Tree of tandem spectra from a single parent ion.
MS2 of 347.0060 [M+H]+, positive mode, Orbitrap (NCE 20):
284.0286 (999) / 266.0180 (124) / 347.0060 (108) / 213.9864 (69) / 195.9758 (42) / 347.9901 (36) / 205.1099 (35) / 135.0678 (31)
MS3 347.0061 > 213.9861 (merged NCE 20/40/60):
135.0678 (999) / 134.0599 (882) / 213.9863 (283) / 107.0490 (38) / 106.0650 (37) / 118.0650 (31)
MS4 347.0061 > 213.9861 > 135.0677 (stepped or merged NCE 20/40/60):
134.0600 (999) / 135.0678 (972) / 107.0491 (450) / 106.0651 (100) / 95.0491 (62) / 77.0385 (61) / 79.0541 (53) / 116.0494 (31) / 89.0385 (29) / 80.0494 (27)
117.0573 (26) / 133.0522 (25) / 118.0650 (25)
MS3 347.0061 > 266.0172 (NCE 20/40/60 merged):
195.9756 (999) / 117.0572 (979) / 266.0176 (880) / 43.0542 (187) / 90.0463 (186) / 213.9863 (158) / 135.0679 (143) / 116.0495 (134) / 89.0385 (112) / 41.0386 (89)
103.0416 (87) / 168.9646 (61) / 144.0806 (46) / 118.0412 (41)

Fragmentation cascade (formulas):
C12H16BrN2O3S+ -(H3NO2S)-> C12H13BrNO+
Question: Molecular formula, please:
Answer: C12H15BrN2O3S
Question: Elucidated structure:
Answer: CC(C)C(=O)N1CCc2cc(Br)c(S(N)(=O)=O)cc21
